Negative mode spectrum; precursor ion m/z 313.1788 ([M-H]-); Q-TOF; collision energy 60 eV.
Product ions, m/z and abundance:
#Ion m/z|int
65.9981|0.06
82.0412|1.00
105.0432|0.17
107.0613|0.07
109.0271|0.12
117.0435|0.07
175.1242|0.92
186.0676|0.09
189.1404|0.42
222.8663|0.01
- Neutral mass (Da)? 314.1855
- State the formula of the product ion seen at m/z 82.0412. C3H4N3-
- What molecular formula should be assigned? C16H22N6O
- Structure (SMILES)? Cc1n[nH]nc1C(=O)NCc1ccnc(N2CCCCCC2)c1
